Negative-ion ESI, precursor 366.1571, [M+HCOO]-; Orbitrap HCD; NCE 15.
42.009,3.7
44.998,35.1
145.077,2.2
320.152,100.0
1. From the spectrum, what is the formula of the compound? C18H19N5O
2. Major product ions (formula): 320.152 C18H18N5O-
3. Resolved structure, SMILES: Cc1ccc(-n2nnnc2CNC(=O)Cc2ccccc2)cc1C
